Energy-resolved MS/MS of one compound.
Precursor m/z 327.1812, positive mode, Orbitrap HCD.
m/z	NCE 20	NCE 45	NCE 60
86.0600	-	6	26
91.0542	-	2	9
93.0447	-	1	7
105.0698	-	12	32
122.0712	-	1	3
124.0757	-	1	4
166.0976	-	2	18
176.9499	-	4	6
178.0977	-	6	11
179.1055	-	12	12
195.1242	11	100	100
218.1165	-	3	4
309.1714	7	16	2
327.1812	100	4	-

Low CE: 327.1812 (C18H23N4O2+) most intense. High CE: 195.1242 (C9H15N4O+) most intense.
adduct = [M+H]+
fragments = 309.1714 C18H21N4O+; 195.1242 C9H15N4O+; 178.0977 C9H12N3O+; 166.0976 C8H12N3O+; 105.0698 C8H9+; 86.0600 C4H8NO+
formula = C18H22N4O2
smiles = O=C(CCc1ccccc1)NCc1nccc(N2CCOCC2)n1
